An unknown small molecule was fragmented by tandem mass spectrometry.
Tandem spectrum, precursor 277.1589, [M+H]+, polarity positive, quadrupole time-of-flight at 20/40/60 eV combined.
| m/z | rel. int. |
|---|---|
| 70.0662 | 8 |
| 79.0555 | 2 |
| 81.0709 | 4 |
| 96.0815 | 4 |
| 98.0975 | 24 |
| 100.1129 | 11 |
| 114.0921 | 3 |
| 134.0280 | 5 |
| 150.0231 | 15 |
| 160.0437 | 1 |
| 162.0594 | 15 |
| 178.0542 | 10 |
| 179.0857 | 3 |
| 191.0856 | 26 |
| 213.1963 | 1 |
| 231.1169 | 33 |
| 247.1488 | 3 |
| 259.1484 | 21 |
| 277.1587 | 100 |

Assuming [M+H]+, what neutral mass results? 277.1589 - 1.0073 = 276.1516 Da.
Formula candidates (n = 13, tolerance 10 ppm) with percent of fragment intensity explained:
C20H20O +0.8 ppm, 48%
C10H18F2N6O +2.2 ppm, 99%
C12H24N2O3S +3.1 ppm, 100%
C13H17FN6 +6.3 ppm, 85%
C13H25O4P +9.3 ppm, 48%
While C12H24N2O3S and C10H18F2N6O explain an equal share of the peaks, the assignment goes to C12H24N2O3S (+3.1 ppm, RDBE 2).
Annotated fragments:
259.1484 C12H23N2O2S+, loss of water (H2O)
231.1169 C10H19N2O2S+, loss of C2H6O
191.0856 C7H15N2O2S+, loss of C5H10O
162.0594 C6H12NO2S+, loss of C6H13NO
98.0975 C6H12N+, loss of C6H13NO3S
Portions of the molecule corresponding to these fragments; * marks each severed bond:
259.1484 *CCC1CCCN1S(=O)(=O)N1CCCCCC1
231.1169 *C1CCCN1S(=O)(=O)N1CCCCCC1
191.0856 *CN(*)S(=O)(=O)N1CCCCCC1
162.0594 *S(=O)(=O)N1CCCCCC1
Compound: O=S(=O)(N1CCCCCC1)N1CCCC1CCO; Formula: C12H24N2O3S
Exact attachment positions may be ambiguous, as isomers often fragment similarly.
